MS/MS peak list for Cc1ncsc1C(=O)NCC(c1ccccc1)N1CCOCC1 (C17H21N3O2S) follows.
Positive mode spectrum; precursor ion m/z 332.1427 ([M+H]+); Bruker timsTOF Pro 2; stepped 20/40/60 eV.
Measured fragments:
70.995 (71), 98.006 (141), 126.001 (999), 245.075 (441), 247.072 (27), 332.143 (65)
